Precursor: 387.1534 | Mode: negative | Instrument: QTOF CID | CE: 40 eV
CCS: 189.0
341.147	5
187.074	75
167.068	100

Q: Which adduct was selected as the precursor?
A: [M+HCOO]-
Q: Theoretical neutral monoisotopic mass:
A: 342.1555
Q: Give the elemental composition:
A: C17H21F3N2O2
Q: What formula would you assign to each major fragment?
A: 341.147 C17H20F3N2O2-; 187.074 C10H10F3-; 167.068 C10H9F2-
Q: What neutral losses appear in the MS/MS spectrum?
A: CH2O2 (formic acid from the adduct) to 341.147
Q: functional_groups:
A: amide, lactam, benzene ring, trifluoromethyl
Q: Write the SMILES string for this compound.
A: CC(C)(CNC(=O)C1CCNC(=O)C1)c1ccc(C(F)(F)F)cc1
